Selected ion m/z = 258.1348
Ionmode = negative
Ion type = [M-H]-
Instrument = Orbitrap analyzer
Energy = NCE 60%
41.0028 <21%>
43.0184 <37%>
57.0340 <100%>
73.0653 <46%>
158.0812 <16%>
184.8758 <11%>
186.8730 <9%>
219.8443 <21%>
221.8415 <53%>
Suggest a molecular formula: C12H21NO5. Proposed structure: CC(C)(C)OC(=O)N1CC(C(=O)O)OC(C)(C)C1.
